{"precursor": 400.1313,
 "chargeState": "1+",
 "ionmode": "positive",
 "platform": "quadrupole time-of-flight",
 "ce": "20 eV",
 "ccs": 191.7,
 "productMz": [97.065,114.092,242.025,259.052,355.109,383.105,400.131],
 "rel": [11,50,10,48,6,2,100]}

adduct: [M+H]+
formula: C18H20F3N3O2S
smiles: c1(-c2nc(CNC(=O)C(N)C3CCCCO3)cs2)ccc(C(F)(F)F)cc1
